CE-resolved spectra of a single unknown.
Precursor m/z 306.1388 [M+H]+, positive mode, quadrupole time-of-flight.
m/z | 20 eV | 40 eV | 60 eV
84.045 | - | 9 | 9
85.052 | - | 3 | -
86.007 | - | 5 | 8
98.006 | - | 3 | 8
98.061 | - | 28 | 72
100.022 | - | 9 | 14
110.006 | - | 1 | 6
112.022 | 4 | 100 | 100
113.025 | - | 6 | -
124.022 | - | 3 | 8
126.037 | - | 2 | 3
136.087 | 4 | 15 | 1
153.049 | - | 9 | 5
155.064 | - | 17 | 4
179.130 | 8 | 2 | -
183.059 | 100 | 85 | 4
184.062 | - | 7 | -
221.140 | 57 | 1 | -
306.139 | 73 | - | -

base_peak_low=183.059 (C8H11N2OS+); base_peak_high=112.022 (C5H6NS+)
{"formula": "C14H19N5OS", "smiles": "Cc1nnc(CN2CCOC(c3nccs3)C2)n1C1CC1"}
